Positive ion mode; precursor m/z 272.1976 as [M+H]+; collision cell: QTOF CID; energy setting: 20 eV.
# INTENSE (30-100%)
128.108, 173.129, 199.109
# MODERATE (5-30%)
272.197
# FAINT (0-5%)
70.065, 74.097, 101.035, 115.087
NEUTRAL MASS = 271.1896
FORMULA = C13H25N3O3
FRAGMENTS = 199.109 C9H15N2O3+, 173.129 C8H17N2O2+, 128.108 C7H14NO+
RDBE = 3
SMILES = CC1CN(CC(=O)NC(=O)NC(C)(C)C)CC(C)O1
